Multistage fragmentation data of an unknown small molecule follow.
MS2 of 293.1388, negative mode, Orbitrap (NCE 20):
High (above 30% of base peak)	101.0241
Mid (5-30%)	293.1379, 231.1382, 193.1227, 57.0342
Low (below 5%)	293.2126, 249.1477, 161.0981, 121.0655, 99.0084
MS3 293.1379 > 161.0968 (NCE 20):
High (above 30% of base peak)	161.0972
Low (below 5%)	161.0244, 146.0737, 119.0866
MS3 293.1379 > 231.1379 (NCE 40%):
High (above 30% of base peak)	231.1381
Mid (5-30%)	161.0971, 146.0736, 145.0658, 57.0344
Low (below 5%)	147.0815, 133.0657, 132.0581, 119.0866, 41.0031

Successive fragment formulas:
C16H21O5- -(C5H8O4)-> C11H13O-
C16H21O5- -(CH2O3)-> C15H19O2-
{"adduct": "[M-H]-", "formula": "C16H22O5", "class": "Lipids and lipid-like molecules > Fatty Acyls > Fatty acids and conjugates", "np_class": "Fatty acids > Eicosanoids > Prostaglandins", "name": "(E)-4-hydroxy-4-[4-oxo-2-[(E)-6-oxohept-1-enyl]cyclopentyl]but-2-enoic acid", "smiles": "CC(=O)CCCC=CC1CC(=O)CC1C(O)C=CC(=O)O"}
